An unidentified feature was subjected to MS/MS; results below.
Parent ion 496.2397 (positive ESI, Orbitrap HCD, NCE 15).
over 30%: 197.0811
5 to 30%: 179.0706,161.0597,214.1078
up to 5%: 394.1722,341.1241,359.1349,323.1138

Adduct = [M+NH4]+
Formula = C21H34O12
Class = Lipids and lipid-like molecules > Prenol lipids > Terpene glycosides
Smiles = CC(C)CC(=O)OC1OC=C(COC2OC(CO)C(O)C(O)C2O)C2CC(O)C(O)(CO)C12
Name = Kanokoside B
Main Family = Adoxaceae
